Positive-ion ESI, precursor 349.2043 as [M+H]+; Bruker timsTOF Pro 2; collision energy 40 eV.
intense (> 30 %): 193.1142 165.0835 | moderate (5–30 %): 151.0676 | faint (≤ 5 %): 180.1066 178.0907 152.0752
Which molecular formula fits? C18H25FN4O2
Putative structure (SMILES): CN1CCCN(CC(=O)NC2CCCCNC2=O)c2cc(F)ccc21
State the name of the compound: 2-(8-fluoro-5-methyl-2,3,4,5-tetrahydro-1H-1,5-benzodiazepin-1-yl)-N-(2-oxoazepan-3-yl)acetamide
